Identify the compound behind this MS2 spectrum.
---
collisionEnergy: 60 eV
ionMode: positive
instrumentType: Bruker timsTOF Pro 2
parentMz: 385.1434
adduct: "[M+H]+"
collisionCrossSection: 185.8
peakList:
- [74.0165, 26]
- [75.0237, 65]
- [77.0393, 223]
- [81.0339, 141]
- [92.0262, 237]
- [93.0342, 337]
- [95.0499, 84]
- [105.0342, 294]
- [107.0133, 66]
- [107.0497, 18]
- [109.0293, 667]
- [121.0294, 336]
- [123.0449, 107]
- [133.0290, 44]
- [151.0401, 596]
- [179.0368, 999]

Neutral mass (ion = [M+H]+): 385.1434 - 1.0073 = 384.1361 Da.
Of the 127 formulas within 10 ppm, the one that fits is C17H24N2O6S (+1.6 ppm, RDBE 7).
My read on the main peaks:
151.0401 C8H7O3+, loss of C9H18N2O3S
121.0294 C7H5O2+, loss of C10H20N2O4S
105.0342 C7H5O+, loss of C10H20N2O5S; benzoyl
93.0342 C6H5O+, loss of C11H20N2O5S
92.0262 C6H4O+, loss of C11H21N2O5S
Product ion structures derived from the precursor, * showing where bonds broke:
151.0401 *c1cccc(OCC(=O)O)c1
121.0294 *Oc1cccc(C(*)=O)c1
93.0342 *Oc1cccc(*)c1
92.0262 *Oc1cccc(*)c1
Taken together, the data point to CS(=O)(=O)N(C)CC1CCCN(C(=O)c2cccc(OCC(=O)O)c2)C1 (C17H24N2O6S).
